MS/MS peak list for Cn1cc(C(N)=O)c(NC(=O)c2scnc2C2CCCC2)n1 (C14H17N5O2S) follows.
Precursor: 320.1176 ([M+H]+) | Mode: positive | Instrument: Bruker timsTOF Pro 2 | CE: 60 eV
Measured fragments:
M/Z | INTENSITY % | assignment
77.038 | 5 | 
82.029 | 4 | 
91.054 | 17 | 
94.028 | 4 | C5H4NO+
98.006 | 10 | C4H4NS+
102.046 | 3 | 
108.055 | 4 | C5H6N3+
118.065 | 6 | 
124.051 | 13 | C5H6N3O+
134.036 | 9 | C6H4N3O+
135.027 | 7 | C8H7S+
136.050 | 5 | C6H6N3O+
150.030 | 100 | C6H4N3O2+
154.069 | 11 | C8H12NS+
162.038 | 6 | C9H8NS+
171.079 | 5 | 
CCS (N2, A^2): 174.9
